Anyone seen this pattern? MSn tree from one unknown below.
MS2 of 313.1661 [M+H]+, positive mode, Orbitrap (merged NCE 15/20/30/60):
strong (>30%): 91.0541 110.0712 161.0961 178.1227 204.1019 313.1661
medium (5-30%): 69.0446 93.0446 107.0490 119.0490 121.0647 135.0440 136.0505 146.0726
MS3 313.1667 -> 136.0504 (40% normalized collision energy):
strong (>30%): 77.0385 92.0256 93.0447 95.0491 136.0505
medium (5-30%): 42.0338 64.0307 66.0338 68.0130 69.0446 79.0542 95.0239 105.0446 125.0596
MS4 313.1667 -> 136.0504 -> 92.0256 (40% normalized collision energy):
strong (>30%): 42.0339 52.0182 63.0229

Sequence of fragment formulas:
C17H21N4O2+ -(C11H15NO)-> C6H6N3O+ -(H2N3)-> C6H4O+
FORMULA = C17H20N4O2
SMILES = COc1ccc(C2CCCN2C(=O)Nc2ccnc(C)n2)cc1
